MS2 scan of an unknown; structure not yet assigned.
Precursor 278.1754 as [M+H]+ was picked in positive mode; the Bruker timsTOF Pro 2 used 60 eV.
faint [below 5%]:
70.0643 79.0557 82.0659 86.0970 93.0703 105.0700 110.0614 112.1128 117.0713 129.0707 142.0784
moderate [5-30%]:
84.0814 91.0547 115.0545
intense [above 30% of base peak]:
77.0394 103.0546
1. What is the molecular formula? C16H23NO3
2. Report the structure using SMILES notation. CC1(C)CN(C(=O)C(O)Cc2ccccc2)CCCO1
